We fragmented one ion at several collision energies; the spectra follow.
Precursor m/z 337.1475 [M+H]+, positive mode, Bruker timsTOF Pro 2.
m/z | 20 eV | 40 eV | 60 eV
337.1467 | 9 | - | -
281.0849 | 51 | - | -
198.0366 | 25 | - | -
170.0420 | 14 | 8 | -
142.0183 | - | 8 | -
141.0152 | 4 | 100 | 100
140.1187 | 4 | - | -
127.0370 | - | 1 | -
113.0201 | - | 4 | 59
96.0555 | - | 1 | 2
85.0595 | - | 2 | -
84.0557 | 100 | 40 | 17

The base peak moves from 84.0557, C3H6N3+, at the lowest energy to 141.0152, C7H3F2O+, at the highest.
What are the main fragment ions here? 281.0849 C12H11F2N4O2+; 198.0366 C9H6F2NO2+; 170.0420 C8H6F2NO+; 141.0152 C7H3F2O+; 113.0201 C6H3F2+; 84.0557 C3H6N3+. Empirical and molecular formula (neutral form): C16H18F2N4O2. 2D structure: CC(C)(C)n1cc(NC(=O)CNC(=O)c2cc(F)cc(F)c2)cn1.
